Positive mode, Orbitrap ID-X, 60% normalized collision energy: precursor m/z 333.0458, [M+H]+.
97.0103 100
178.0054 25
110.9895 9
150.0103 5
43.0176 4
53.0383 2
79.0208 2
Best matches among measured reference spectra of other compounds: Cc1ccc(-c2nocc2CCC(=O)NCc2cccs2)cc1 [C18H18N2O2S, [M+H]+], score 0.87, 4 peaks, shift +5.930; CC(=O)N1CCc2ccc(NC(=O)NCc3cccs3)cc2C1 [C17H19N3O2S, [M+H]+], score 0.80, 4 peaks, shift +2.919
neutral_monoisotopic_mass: 332.0386
Candidate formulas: C16H13ClN2O2S (-0.3 ppm), C18H14Cl2O2 (+4.3 ppm), C17H14ClO3P (+4.9 ppm); 52 CHNOPSFCl formulas within 5 ppm
Identify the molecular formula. C16H13ClN2O2S
Q: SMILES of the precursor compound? Cc1onc(-c2ccccc2Cl)c1C(=O)NCc1ccsc1
